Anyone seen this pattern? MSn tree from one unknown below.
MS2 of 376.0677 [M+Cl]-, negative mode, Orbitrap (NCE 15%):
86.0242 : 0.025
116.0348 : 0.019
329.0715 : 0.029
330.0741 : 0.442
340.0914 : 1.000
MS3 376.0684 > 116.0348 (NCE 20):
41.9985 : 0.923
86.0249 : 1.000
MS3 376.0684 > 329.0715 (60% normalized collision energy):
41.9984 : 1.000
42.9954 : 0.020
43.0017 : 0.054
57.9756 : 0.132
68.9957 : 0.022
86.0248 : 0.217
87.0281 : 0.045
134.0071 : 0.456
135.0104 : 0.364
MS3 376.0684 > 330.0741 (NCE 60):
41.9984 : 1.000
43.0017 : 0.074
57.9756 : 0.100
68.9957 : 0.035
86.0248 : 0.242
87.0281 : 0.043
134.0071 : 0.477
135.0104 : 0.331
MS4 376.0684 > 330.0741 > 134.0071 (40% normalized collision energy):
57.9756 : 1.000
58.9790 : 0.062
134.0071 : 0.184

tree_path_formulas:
C15H14ClF3N3O3- -(NO2)-> C15H14ClF3N2O-
formula: C15H14F3N3O3
smiles: O=C(Nc1ccc(C(F)(F)F)nc1)c1coc(C2CCOCC2)n1
